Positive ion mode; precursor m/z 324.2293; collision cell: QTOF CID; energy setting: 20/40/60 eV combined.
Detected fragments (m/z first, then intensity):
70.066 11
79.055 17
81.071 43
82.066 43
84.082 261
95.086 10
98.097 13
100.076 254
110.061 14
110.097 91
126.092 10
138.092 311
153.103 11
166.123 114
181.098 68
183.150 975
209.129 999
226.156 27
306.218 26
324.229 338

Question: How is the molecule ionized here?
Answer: [M+H]+
Question: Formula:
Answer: C17H29N3O3
Question: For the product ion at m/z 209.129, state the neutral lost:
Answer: C6H13NO
Question: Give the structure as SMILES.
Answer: O=C(NC1CCC(O)CC1)N1CCC(N2CCCCC2=O)CC1
